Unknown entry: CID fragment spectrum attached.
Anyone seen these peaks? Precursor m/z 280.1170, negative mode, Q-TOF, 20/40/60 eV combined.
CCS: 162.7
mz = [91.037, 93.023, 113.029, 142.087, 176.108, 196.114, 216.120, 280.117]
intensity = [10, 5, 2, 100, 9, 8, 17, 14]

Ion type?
[M-H]-
Which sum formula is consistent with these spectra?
C12H18F3NO3
Structure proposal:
C1CCCN(C(=O)CC(C)C(F)(F)F)C1CC(=O)O
